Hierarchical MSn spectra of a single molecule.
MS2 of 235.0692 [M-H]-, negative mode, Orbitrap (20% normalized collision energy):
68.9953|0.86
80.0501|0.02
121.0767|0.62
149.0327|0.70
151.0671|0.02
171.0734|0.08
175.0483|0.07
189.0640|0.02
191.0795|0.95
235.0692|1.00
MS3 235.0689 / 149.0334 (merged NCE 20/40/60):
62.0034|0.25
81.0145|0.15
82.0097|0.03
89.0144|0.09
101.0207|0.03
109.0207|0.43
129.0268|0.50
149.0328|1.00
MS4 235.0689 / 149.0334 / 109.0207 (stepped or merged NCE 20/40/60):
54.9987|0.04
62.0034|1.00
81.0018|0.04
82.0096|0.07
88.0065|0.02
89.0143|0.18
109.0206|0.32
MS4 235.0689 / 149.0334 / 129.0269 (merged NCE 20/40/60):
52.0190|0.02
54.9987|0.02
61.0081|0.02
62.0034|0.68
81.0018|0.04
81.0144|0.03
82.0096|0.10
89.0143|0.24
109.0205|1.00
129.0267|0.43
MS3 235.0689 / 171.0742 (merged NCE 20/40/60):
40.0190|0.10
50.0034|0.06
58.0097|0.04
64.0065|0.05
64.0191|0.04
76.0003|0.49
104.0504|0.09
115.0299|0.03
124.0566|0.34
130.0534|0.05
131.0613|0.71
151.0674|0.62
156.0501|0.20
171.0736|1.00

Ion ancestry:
C9H10F3N2O2-, minus C4H6O2 gives C5H4F3N2-, minus F2H2 gives C5H2FN2-
C9H10F3N2O2-, minus C4H6O2 gives C5H4F3N2-, minus FH gives C5H3F2N2-
C9H10F3N2O2-, minus CHFO2 gives C8H9F2N2-
Formula: C9H11F3N2O2
Which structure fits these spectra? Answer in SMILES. Cc1cn(C(C)(C)C(=O)O)nc1C(F)(F)F
